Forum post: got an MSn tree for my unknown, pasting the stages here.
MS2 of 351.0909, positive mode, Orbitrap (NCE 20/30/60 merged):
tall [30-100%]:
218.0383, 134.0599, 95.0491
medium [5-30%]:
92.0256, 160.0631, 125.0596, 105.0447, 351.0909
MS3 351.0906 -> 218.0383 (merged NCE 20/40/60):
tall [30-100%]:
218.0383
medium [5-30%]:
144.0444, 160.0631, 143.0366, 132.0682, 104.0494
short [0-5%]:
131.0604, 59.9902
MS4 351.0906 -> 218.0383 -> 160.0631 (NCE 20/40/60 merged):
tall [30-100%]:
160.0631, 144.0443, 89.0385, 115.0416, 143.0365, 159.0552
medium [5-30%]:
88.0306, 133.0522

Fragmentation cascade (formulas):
C18H15N4O2S+ -(C8H7NO)-> C10H8N3OS+
{"adduct": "[M+H]+", "formula": "C18H14N4O2S", "smiles": "COc1ccc(C2Nn3c(nnc3-c3cc4ccccc4o3)S2)cc1", "name": "4-[3-(1-benzofuran-2-yl)-5,6-dihydro[1,2,4]triazolo[3,4-b][1,3,4]thiadiazol-6-yl]phenyl methyl ether"}
